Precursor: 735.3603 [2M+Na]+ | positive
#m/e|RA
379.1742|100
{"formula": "C19H24N4O3", "instrument": "Bruker timsTOF Pro 2", "collision_energy": "20 eV", "ccs": "277.9"}
